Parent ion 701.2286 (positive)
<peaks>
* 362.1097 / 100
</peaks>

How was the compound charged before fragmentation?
[2M+Na]+
What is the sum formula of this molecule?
C16H16F3N3O2
Instrument:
Bruker timsTOF Pro 2
Which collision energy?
20 eV
Collision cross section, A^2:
265.4
